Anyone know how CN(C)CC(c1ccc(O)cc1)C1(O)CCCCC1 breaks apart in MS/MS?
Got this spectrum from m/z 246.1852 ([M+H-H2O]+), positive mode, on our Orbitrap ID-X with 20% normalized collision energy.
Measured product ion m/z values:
246.1862 6 / 201.1279 5 / 133.0647 6 / 107.0490 8 / 58.0650 100 / 46.0650 3
